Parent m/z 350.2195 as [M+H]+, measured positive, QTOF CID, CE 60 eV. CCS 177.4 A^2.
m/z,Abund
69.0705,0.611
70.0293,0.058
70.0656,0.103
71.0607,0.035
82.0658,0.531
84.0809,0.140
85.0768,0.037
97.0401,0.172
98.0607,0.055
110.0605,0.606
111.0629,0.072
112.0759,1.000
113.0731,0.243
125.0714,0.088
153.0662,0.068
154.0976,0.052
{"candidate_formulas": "C17H27N5O3 (+2.4 ppm), C16H31NO7 (+6.2 ppm), C15H26F3N5O (+9.4 ppm), C14H29ClFN7 (-10.0 ppm); 19 CHNOPSFCl formulas within 10 ppm", "formula": "C17H27N5O3", "smiles": "CCc1ncc(CNC(=O)N2CCN(C(=O)N3CCCCC3)CC2)o1", "name": "N-[(2-ethyl-1,3-oxazol-5-yl)methyl]-4-(piperidine-1-carbonyl)piperazine-1-carboxamide"}
